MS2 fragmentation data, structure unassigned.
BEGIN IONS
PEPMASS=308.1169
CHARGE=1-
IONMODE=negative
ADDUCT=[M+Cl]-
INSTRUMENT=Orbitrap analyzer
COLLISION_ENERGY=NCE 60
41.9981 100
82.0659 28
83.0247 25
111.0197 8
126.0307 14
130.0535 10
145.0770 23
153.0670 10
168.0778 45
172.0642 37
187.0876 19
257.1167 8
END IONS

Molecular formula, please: C15H19N3O2. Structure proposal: CC(Nc1cc(=O)n(C(C)C)c(=O)[nH]1)c1ccccc1. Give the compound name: Mavacamten.
